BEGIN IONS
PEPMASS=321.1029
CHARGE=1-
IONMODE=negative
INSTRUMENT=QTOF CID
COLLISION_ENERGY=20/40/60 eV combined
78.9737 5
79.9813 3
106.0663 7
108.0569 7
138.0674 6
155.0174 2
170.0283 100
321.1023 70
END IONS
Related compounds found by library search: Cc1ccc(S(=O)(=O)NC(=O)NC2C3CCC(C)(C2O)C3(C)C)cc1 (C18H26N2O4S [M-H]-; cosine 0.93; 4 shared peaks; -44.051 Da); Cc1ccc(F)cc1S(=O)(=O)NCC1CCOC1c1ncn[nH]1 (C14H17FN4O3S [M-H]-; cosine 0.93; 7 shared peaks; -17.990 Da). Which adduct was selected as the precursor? [M-H]-. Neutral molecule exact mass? 322.1100. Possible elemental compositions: C14H18N4O3S (+0.7 ppm), C12H23ClF3O2P (+7.9 ppm), C13H21Cl2FN4 (-7.9 ppm); 59 CHNOPSFCl formulas within 10 ppm. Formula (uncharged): C14H18N4O3S. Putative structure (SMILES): Cc1ccccc1S(=O)(=O)NCC1CCOC1c1ncn[nH]1.
